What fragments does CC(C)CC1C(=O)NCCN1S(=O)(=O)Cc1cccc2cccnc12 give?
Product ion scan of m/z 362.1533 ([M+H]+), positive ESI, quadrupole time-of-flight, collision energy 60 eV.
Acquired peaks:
115.055 105
116.052 50 C5H10NS+
141.058 102
142.066 999 C10H8N+
CCS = 179.2
